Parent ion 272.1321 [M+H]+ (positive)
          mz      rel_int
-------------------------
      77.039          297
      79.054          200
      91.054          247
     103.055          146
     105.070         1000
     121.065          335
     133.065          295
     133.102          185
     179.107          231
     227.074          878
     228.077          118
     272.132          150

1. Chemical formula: C13H21NO3S
2. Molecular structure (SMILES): COc1cc(C)c(C(C)C)cc1S(=O)(=O)N(C)C
3. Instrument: Bruker timsTOF Pro 2
4. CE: stepped 20/40/60 eV
5. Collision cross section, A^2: 162.2
